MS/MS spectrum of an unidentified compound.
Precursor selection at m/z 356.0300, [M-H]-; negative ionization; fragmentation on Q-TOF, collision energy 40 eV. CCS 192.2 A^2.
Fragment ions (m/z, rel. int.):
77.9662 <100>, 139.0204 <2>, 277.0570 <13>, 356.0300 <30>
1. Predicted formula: C14H16ClN3O2S2
2. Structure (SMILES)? NS(=O)(=O)c1cnc(N2CCC(c3ccc(Cl)cc3)CC2)s1
